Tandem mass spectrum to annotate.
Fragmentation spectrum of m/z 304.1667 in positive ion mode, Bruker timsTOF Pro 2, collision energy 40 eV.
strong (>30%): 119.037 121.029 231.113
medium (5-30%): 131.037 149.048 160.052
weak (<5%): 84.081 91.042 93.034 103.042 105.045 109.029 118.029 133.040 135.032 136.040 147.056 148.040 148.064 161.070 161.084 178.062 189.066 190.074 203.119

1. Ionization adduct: [M+H]+
2. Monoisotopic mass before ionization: 303.1583
3. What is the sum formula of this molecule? C16H21N3O3
4. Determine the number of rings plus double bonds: 8
5. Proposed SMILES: C(C)CCC(=O)Nc1nonc1-c1ccc(OC(C)C)cc1
